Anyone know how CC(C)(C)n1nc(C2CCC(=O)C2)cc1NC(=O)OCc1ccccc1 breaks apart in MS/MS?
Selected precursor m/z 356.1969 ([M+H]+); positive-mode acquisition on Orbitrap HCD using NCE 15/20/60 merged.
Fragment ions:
# MZ  Int.
356.1968  3
300.1343  57
256.1443  16
91.0538  100
